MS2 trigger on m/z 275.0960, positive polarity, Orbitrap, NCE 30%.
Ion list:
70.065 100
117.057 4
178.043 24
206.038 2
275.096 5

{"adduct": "[M+H]+", "formula": "C13H14N4OS", "precursor_ion": "C13H15N4OS+", "fragments": "178.043 C8H8N3S+; 70.065 C4H8N+", "smiles": "O=C(Nc1snnc1-c1ccccc1)C1CCCN1"}
